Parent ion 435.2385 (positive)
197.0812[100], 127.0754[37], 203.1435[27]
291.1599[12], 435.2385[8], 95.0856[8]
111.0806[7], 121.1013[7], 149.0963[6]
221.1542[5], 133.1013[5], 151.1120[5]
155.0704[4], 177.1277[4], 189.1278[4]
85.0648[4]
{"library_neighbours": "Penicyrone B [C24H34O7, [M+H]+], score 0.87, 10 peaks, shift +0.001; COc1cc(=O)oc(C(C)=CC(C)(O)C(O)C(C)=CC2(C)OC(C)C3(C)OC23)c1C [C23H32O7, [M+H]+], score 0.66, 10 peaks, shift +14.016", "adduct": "[M+H]+", "candidate_formulas": "C24H34O7 (+1.8 ppm), C18H35F4N2O3P (-2.1 ppm), C22H36F2O4S (+2.3 ppm), C14H33ClF2N8O3 (-4.6 ppm); 53 CHNOPSFCl formulas within 5 ppm", "formula": "C24H34O7", "precursor_ion": "C24H35O7+", "class": "Fatty alcohols", "np_class": "Polyketides > Linear polyketides > Open-chain polyketides", "smiles": "COc1c(C)c(C(C)(O)C(O)C(C)=CC(C)=CC2(C)OC(C)C3(C)OC23)oc(=O)c1C", "name": "Verrucosidinol", "reported_from": "Penicillium aurantiogriseum", "instrument": "Orbitrap ID-X", "collision_energy": "NCE 15%"}
